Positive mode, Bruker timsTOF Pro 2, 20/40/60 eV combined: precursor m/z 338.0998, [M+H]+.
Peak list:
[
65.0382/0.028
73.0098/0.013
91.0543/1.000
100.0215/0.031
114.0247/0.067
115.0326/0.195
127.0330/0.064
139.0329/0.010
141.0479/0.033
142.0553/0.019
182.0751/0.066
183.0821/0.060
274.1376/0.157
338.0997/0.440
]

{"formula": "C15H19N3O2S2", "smiles": "Cc1cnc(N2CCN(S(=O)(=O)Cc3ccccc3)CC2)s1", "name": "1-(5-methyl-1,3-thiazol-2-yl)-4-phenylmethanesulfonylpiperazine"}
